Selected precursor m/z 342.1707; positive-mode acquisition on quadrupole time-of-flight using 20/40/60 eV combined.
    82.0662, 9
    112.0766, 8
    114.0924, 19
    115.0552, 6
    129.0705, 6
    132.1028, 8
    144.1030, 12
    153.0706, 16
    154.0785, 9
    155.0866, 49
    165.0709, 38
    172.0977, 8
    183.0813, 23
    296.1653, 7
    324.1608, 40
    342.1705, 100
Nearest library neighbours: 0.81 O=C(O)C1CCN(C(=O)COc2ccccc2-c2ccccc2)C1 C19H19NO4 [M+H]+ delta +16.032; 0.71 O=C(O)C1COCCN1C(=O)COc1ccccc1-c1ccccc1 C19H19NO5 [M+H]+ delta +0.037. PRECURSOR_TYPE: [M+H]+. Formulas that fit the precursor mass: C20H23NO4 (+2.1 ppm), C10H24FN7O3S (-3.3 ppm), C15H32ClNOS2 (+6.0 ppm), C13H28NO7P (+9.0 ppm); 40 CHNOPSFCl formulas within 10 ppm. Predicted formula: C20H23NO4. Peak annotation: 324.1608 C20H22NO3+, 183.0813 C13H11O+, 165.0709 C13H9+, 155.0866 C12H11+, 114.0924 C6H12NO+. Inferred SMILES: COC1CC(CO)N(C(=O)COc2ccccc2-c2ccccc2)C1. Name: 2-{[1,1'-biphenyl]-2-yloxy}-1-[(2S,4S)-2-(hydroxymethyl)-4-methoxypyrrolidin-1-yl]ethan-1-one.
